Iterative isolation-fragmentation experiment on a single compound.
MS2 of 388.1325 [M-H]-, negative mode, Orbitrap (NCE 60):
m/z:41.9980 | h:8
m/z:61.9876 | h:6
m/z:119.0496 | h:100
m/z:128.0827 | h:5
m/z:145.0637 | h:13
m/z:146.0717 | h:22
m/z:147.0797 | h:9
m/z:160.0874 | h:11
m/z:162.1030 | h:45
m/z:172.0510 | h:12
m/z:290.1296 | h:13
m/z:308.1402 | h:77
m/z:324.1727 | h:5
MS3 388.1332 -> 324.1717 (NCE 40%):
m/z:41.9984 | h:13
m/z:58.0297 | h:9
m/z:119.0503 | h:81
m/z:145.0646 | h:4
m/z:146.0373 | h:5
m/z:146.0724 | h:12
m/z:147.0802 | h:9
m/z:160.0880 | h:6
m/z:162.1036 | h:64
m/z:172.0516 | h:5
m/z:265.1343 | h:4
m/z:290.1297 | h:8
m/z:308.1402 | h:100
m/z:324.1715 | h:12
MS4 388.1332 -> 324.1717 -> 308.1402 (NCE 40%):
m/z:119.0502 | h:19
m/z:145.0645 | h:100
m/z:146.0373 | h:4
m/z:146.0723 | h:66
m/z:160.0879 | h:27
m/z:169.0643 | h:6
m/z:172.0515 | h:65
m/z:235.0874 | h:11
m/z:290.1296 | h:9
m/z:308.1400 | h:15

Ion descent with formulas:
C19H22N3O4S- -(O2S)-> C19H22N3O2- -(CH4)-> C18H18N3O2-
{"formula": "C19H23N3O4S", "smiles": "COc1ccc(CCC(=O)Nc2cc3c(cc2C)N(C)S(=O)(=O)N3C)cc1"}
